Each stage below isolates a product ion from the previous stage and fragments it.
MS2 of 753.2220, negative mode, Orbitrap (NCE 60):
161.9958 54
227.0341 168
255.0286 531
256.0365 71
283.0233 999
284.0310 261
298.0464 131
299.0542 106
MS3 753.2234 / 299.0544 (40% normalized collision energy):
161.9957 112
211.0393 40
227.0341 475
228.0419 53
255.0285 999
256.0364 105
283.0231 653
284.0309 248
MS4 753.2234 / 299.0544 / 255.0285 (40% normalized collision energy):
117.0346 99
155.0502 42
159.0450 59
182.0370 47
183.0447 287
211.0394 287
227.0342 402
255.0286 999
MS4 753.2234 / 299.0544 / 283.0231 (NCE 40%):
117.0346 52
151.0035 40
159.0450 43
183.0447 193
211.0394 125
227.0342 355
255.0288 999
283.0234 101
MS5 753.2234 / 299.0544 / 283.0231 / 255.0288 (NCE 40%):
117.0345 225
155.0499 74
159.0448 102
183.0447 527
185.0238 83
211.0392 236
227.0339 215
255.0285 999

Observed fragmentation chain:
C34H41O19-, minus C18H30O13 gives C16H11O6-, minus C2H4O gives C14H7O5-
C34H41O19-, minus C18H30O13 gives C16H11O6-, minus CH4 gives C15H7O6-, minus CO gives C14H7O5-
Precursor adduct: [M-H]-. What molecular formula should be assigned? C34H42O19. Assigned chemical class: Flavonoid glycosides. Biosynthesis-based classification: Shikimates and Phenylpropanoids / Flavonoids / Flavonols. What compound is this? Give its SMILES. COc1cc(O)c2c(=O)c(OC3OC(COC4OC(C)C(O)C(OC5OC(C)C(O)C(O)C5O)C4O)C(O)C(O)C3O)c(-c3ccc(O)cc3)oc2c1. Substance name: Catharticin. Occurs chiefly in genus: Rhamnus.
